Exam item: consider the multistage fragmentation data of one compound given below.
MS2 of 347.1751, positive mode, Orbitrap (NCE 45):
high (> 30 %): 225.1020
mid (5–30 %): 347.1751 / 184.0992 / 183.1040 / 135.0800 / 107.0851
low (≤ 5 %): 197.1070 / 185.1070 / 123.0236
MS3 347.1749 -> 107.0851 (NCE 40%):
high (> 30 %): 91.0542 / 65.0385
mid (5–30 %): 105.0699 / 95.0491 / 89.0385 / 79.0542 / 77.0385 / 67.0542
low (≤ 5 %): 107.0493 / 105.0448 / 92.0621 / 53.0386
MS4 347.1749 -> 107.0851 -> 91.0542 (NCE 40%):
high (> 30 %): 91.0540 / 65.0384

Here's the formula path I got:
C22H23N2O2+ -(C14H12N2O2)-> C8H11+ -(CH4)-> C7H7+
Question: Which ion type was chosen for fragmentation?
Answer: [M+H]+
Question: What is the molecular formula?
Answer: C22H22N2O2
Question: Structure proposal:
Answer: c1(Cc2ccc(NC(=O)COc3ccc(C)c(C)c3)cc2)ccncc1
